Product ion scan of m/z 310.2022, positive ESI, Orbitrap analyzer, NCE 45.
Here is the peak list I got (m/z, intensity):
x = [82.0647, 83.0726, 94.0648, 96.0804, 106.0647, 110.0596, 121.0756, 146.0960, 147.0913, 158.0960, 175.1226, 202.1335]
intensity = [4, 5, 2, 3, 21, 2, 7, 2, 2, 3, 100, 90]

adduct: [M+H]+
formula: C18H23N5
groups: tertiary amine; pyridine; piperidine; pyrimidine
smiles: c1ccc(CN2CCCC(Nc3ncnc4c3CCC4)C2)nc1
name: N-{5H,6H,7H-CYCLOPENTA[D]PYRIMIDIN-4-YL}-1-[(PYRIDIN-2-YL)METHYL]PIPERIDIN-3-AMINE
